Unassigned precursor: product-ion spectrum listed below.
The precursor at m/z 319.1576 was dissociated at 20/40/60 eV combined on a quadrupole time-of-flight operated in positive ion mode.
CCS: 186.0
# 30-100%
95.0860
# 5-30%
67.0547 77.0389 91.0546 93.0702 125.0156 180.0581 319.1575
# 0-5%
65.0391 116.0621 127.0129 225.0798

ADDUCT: [M+H]+
FORMULA: C18H23ClN2O
GROUPS: amide, secondary amine, benzene ring, aryl chloride
SMILES: O=C(CNC1(c2cccc(Cl)c2)CC1)NC(C1CC1)C1CC1
